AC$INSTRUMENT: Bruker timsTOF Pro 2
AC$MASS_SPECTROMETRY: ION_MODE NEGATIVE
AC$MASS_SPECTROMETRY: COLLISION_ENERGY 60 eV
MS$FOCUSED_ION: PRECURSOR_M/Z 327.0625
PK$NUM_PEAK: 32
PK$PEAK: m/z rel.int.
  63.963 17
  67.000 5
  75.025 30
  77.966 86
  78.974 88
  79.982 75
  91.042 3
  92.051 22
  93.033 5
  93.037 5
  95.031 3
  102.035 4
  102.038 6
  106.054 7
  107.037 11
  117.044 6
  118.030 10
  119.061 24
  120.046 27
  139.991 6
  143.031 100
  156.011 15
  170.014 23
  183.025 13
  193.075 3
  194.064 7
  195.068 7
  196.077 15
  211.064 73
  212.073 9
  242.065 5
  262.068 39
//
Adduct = [M-H]-
Neutral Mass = 328.0693
Precursor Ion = C14H13F2N2O3S-
Fragments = 156.011 C6H6NO2S-, 143.031 C7H5F2O-, 120.046 C7H6NO-, 92.051 C6H6N-, 79.982 H2NO2S-, 78.974 HNO2S-, 77.966 NO2S-, 63.963 O2S-
Formula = C14H14F2N2O3S
Rdbe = 8
Groups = aniline nitrogen, sulfonamide, benzene ring
Smiles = NS(=O)(=O)c1ccc(NCc2ccc(OC(F)F)cc2)cc1
